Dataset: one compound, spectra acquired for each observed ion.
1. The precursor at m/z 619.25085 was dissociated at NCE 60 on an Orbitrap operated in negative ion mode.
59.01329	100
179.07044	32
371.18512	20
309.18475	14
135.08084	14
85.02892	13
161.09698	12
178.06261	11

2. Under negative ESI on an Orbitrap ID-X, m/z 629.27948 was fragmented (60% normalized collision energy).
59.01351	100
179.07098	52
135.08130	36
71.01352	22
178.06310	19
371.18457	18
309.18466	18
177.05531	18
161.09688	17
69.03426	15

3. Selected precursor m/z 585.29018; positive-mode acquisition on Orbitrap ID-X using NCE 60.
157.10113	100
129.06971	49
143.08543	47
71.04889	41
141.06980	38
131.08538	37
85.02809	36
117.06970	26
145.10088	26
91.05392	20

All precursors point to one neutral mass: 584.2814 from 619.25085 as [M+Cl]-, 584.2813 from 629.27948 as [M+HCOO]-, 584.2829 from 585.29018 as [M+H]+.
Which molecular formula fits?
C29H44O12
Note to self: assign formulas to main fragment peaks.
from the [M+H]+ precursor, 157.10113 C12H13+, 143.08543 C11H11+, 141.06980 C11H9+, 129.06971 C10H9+, 71.04889 C4H7O+
What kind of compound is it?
Steroid lactones
Propose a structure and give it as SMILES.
OC12CCC3C(C(O)CC4(C)C(C5=CC(=O)OC5)CCC34O)C1(CO)C(O)CC(OC1OC(C)C(O)C(O)C1O)C2
Substance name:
ouabain
